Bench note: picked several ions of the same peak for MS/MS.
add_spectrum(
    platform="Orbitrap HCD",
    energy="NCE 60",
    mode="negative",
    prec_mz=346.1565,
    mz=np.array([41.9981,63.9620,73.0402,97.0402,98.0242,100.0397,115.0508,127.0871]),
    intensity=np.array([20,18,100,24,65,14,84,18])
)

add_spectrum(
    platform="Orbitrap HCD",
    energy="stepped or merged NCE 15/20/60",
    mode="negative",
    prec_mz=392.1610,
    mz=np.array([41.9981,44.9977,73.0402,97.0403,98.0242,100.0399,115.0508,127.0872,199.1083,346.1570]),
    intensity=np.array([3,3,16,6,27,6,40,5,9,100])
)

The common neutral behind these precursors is 347.1638 from 346.1565 as [M-H]-, 347.1628 from 392.1610 as [M+HCOO]-.
Candidate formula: C18H22FN3O3. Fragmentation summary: from the [M-H]- precursor, 127.0871 C6H11N2O-; 115.0508 C4H7N2O2-; 98.0242 C4H4NO2-; 97.0402 C4H5N2O-; 41.9981 CNO-. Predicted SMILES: CC(=O)NC(Cc1c[nH]c2cc(F)ccc12)C(=O)N1CCC(CO)C1.
